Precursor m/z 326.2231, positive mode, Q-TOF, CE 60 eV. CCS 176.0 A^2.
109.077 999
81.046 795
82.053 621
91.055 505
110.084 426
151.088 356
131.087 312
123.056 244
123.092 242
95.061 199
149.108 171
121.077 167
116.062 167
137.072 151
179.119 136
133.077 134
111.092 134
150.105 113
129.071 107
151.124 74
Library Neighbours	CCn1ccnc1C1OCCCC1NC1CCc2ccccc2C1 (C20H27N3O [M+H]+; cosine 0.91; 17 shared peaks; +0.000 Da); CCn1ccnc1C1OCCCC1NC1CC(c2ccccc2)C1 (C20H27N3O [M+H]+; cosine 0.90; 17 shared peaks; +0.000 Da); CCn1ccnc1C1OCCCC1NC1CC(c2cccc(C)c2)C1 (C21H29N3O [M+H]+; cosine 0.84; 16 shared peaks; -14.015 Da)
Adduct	[M+H]+
Candidate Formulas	C20H27N3O (+1.3 ppm), C19H32ClNO (-4.4 ppm), C13H24FN9 (+6.0 ppm); 16 CHNOPSFCl formulas within 10 ppm
Formula	C20H27N3O
Precursor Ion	C20H28N3O+
Groups	secondary amine; benzene ring; imidazole
Smiles	CCn1ccnc1C1OCCCC1NCC1Cc2ccccc2C1
